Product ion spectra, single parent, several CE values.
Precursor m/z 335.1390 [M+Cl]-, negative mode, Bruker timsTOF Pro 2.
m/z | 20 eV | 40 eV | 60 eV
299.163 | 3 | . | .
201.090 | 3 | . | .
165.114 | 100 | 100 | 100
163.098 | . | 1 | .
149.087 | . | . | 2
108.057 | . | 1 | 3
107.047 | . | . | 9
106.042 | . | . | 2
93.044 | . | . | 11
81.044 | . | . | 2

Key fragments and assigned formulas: 165.114 C8H13N4-; 93.044 C5H5N2-
Chemical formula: C15H20N6O
Structure, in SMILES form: Cc1ccncc1NC(=O)N1CCN(C)C(c2ncc[nH]2)C1
